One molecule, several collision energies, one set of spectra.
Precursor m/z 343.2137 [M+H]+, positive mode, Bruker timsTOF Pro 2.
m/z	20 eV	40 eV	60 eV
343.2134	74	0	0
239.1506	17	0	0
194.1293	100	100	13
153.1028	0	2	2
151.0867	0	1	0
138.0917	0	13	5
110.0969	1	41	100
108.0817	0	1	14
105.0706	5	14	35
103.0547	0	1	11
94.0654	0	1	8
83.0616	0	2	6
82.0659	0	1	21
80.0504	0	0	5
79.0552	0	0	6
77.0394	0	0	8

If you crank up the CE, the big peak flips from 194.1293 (C10H16N3O+) to 110.0969 (C7H12N+).
1. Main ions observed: 239.1506 C11H19N4O2+; 194.1293 C10H16N3O+; 138.0917 C8H12NO+; 110.0969 C7H12N+; 108.0817 C7H10N+; 105.0706 C8H9+; 103.0547 C8H7+; 82.0659 C5H8N+
2. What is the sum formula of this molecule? C19H26N4O2
3. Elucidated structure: Cc1noc(C2CCCN(C(C)C(=O)NC(C)c3ccccc3)C2)n1
